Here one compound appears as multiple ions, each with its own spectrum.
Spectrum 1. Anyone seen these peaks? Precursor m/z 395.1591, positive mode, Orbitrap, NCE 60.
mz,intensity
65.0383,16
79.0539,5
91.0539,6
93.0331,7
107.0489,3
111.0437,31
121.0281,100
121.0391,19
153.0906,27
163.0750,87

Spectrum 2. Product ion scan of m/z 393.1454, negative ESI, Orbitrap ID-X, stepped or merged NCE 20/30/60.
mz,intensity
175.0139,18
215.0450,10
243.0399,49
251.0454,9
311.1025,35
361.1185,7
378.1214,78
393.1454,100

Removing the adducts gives 394.1518 from 395.1591 as [M+H]+; 394.1527 from 393.1454 as [M-H]-.
Formula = C22H22N2O5
Fragments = from the [M-H]- precursor, 378.1214 C21H18N2O5-, 361.1185 C21H17N2O4-, 311.1025 C17H15N2O4-, 243.0399 C12H7N2O4-, 215.0450 C11H7N2O3-
Smiles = CCCOc1cccc(C(=O)Nc2cc(NC(=O)c3ccco3)ccc2OC)c1
